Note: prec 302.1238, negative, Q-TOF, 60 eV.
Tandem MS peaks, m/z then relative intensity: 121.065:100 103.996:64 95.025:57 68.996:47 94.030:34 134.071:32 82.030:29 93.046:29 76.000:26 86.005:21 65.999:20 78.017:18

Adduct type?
[M-H]-
State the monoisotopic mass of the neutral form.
303.1307
Precursor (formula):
C12H15F3N5O-
Loss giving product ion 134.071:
C5H7F3N2O
From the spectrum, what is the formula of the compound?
C12H16F3N5O
Which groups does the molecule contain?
amide; tertiary amine; trifluoromethyl
Identify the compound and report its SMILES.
O=C(CN1CCn2c(nnc2C2CC2)C1)NCC(F)(F)F
